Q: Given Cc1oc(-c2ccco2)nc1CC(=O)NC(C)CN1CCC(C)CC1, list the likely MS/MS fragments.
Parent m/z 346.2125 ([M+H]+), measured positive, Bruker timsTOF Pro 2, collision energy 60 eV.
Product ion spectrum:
moz = np.array([94.029, 95.013, 140.144, 162.056, 189.067])
h = np.array([274, 65, 57, 999, 165])
assignment = ["C5H4NO+", "", "C9H18N+", "C9H8NO2+", "C10H9N2O2+"]
